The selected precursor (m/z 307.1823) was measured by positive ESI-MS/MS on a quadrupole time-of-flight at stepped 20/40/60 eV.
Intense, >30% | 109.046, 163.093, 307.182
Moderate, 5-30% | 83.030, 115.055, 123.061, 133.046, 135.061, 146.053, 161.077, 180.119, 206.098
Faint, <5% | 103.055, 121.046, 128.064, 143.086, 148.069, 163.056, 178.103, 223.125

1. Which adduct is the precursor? [M+H]+
2. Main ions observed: 206.098 C12H13FNO+, 180.119 C11H15FN+, 163.093 C11H12F+, 135.061 C9H8F+, 109.046 C7H6F+
3. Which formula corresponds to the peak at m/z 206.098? C12H13FNO+
4. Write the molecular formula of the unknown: C17H23FN2O2
5. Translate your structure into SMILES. Fc1ccc(CC2CCN(C(=O)NCC3CCCO3)C2)cc1
6. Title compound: 3-[(4-fluorophenyl)methyl]-N-[(oxolan-2-yl)methyl]pyrrolidine-1-carboxamide
